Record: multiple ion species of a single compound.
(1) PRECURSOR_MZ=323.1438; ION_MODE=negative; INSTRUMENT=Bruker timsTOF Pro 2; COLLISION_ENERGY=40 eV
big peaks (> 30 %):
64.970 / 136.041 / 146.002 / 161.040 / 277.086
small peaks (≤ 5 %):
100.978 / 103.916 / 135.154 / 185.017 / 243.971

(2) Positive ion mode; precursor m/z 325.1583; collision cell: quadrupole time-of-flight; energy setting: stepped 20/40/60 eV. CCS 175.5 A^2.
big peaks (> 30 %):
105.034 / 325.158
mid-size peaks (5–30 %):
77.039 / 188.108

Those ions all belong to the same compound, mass 324.1511 from 323.1438 as [M-H]-, 324.1510 from 325.1583 as [M+H]+.
FORMULA: C16H24N2O3S
FRAGMENTS: from the [M-H]- precursor, 64.970 HO2S-
SMILES: CCCCS(=O)(=O)NC1CCCN(C(=O)c2ccccc2)C1
